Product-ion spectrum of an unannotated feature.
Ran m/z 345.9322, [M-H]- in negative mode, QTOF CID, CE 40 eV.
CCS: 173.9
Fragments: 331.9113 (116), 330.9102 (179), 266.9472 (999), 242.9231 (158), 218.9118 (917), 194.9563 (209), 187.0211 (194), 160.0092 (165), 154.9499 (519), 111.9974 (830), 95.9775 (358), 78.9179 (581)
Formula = C10H10BrN3O2S2
Smiles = CSc1c[nH]nc1NS(=O)(=O)c1ccc(Br)cc1
